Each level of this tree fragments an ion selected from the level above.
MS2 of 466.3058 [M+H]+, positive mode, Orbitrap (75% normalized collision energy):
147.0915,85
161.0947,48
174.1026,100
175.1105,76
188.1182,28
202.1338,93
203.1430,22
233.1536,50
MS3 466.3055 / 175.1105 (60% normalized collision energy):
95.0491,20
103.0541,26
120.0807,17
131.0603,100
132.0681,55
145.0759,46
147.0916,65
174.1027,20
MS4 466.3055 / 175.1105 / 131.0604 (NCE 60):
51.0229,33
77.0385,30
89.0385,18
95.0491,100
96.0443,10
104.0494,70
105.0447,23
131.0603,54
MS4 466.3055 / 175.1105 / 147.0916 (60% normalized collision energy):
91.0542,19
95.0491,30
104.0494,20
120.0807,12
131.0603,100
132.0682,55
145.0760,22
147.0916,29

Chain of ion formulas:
C28H40N3O3+, minus C18H27O3 gives C10H13N3+, minus C2H6N gives C8H7N2+
C28H40N3O3+, minus C18H27O3 gives C10H13N3+, minus CH2N gives C9H11N2+
FORMULA: C28H39N3O3
SMILES: Cc1cc2nc(NCCCO)n(CC(=O)c3cc(C(C)(C)C)c(O)c(C(C)(C)C)c3)c2cc1C
